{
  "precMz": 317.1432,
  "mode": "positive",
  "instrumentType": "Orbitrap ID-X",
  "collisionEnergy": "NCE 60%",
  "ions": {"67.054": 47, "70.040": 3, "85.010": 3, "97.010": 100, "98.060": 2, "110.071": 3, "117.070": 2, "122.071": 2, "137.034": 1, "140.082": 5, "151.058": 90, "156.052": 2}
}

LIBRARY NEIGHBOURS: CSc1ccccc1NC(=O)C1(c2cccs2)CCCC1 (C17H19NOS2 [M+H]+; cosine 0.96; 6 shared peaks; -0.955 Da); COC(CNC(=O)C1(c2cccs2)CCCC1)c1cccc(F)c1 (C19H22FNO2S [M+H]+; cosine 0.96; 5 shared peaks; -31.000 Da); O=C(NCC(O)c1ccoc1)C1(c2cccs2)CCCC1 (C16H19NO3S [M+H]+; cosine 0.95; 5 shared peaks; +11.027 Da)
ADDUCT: [M+H]+
FORMULA: C16H20N4OS
FRAGMENTS: 151.058 C9H11S+, 110.071 C5H8N3+, 97.010 C5H5S+, 85.010 C4H5S+, 67.054 C5H7+
SMILES: c1ccc(C2(C(=O)N3CC(Cn4cncn4)C3)CCCC2)s1
